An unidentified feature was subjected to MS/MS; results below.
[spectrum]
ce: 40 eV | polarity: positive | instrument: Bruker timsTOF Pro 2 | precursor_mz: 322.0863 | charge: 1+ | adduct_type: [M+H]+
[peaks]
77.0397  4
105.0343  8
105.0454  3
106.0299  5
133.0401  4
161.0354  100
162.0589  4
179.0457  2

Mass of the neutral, [M+H]+ basis: 322.0863 - 1.0073 = 321.0790 Da
72 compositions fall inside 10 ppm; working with C14H15N3O4S (+2.2 ppm; RDBE 9).
Observed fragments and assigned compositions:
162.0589 C6H12NO2S+, loss of C8H4N2O2
161.0354 C8H5N2O2+, loss of C6H11NO2S
133.0401 C7H5N2O+, loss of C7H11NO3S
105.0343 C7H5O+, loss of C7H11N3O3S
77.0397 C6H5+, loss of C8H11N3O4S
Product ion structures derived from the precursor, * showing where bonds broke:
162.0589 *N1CC2CCS(=O)(=O)C2C1
161.0354 *C(=O)c1cc(-c2ccco2)[nH]n1
133.0401 *c1cc(-c2ccco2)[nH]n1
Compound: O=C(c1cc(-c2ccco2)[nH]n1)N1CC2CCS(=O)(=O)C2C1; Formula: C14H15N3O4S
